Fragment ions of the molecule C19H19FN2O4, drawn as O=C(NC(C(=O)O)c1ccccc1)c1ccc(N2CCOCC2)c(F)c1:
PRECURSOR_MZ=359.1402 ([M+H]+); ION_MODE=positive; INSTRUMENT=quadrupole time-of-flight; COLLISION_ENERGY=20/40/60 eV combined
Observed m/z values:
strong (>30%): 359.1404 [C19H20FN2O4+]
medium (5-30%): 91.0543 [C7H7+] 109.0449 [C7H6F+] 132.0445 [C8H6NO+] 135.0456 136.0559 [C8H7FN+] 137.0637 [C8H8FN+] 138.0716 [C8H9FN+] 164.0507 [C9H7FNO+] 181.0797 208.0772 [C11H11FNO2+] 269.1093 [C16H14FN2O+] 271.1248 [C16H16FN2O+] 313.1346 [C18H18FN2O2+] 315.1150 [C17H16FN2O3+]
weak (<5%): 77.0386 [C6H5+] 79.0542 [C6H7+] 107.0494 [C7H7O+] 225.1036 [C11H14FN2O2+] 315.1509 [C18H20FN2O2+]
